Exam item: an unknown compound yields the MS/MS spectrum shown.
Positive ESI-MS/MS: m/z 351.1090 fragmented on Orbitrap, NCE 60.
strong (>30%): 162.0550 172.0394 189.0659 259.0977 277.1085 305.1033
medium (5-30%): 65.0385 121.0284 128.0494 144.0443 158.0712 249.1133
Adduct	[M+H]+
Formula	C18H14N4O4
Smiles	O=C(O)c1cccc(Nc2ccnc(Nc3cccc(C(=O)O)c3)n2)c1
